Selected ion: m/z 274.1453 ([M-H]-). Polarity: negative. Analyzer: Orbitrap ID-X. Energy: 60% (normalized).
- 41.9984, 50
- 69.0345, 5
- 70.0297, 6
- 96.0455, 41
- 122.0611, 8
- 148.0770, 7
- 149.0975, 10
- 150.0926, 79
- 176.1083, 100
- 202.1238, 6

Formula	C16H21NO3
Fragments	176.1083 C11H14NO-; 150.0926 C9H12NO-; 41.9984 CNO-
Smiles	O=C(O)C1CC=CC(NC(=O)C2CC3C=CC2CC3)C1
